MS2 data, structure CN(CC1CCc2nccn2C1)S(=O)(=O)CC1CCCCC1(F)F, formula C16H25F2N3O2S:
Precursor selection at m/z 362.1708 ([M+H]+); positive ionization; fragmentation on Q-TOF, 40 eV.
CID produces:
82.053 41
84.081 11
95.060 10
96.068 9
107.060 5
108.069 4
121.076 78
122.084 40
136.100 16
137.099 4
150.103 18
164.119 9
165.126 12
166.134 9
342.165 4
362.171 100
Collision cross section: 182.4
